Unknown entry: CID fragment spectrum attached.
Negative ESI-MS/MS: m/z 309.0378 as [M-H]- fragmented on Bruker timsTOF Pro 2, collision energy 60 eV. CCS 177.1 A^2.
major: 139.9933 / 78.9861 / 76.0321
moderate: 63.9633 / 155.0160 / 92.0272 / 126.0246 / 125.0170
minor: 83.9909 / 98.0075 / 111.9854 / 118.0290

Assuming [M-H]-, what neutral mass results? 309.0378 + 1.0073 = 310.0451 Da.
Accurate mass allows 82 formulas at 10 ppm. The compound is C13H14N2O3S2 (+1.6 ppm, 8 rings plus double bonds).
Product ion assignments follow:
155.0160 C7H7O2S-, loss of C6H6N2OS
139.9933 C6H4O2S-, loss of C7H9N2OS
78.9861 CH3O2S-, loss of C12H10N2OS
76.0321 C6H4-, loss of C7H9N2O3S2
63.9633 O2S-, loss of C13H13N2OS
Putative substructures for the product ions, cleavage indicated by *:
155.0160 *c1ccc(S(C)(=O)=O)cc1
139.9933 *c1ccc(S(*)(=O)=O)cc1
78.9861 *S(C)(=O)=O
76.0321 *c1ccc(*)cc1
Correct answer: Cc1nc(CNC(=O)c2ccc(S(C)(=O)=O)cc2)cs1 with formula C13H14N2O3S2
